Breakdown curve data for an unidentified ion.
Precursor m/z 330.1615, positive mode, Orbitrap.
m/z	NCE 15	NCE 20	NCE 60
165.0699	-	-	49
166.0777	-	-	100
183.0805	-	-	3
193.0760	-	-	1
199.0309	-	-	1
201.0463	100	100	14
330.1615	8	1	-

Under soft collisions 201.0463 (C13H10Cl+) leads; under hard collisions 166.0777 (C13H10+) leads.
Ion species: [M+H]+
Which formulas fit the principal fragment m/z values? 201.0463 C13H10Cl+, 166.0777 C13H10+, 165.0699 C13H9+
Write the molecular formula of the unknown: C20H24ClNO
What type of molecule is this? Benzenoids > Benzene and substituted derivatives > Diphenylmethanes
Annotated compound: cloperastine
Molecular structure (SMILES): Clc1ccc(C(OCCN2CCCCC2)c2ccccc2)cc1
